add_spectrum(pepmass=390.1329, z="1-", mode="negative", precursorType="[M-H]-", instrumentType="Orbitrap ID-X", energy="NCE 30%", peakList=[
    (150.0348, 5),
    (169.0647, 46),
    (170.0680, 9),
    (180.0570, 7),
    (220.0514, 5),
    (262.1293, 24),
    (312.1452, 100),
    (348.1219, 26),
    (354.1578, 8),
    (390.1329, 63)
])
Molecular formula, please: C18H22ClN5O3
What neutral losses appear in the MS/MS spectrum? ClH (hydrogen chloride) to 354.1578, C2H2O (ketene) to 348.1219
Total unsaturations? 10
SMILES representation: CC(=O)Nc1c(C(=O)N2CCN(CCO)CC2)cnn1-c1ccccc1Cl
